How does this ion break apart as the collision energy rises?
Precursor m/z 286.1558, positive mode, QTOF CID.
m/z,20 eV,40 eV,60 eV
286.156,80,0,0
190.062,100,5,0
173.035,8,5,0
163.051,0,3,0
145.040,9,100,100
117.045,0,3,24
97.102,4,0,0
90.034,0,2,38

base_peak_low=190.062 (C9H8N3O2+); base_peak_high=145.040 (C8H5N2O+)
So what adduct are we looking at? [M+H]+
Which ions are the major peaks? 190.062 C9H8N3O2+; 145.040 C8H5N2O+; 117.045 C7H5N2+
Formula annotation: C16H19N3O2
Structure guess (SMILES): O=C(NC1CCCCCC1)c1nc2ccccc2c(=O)[nH]1
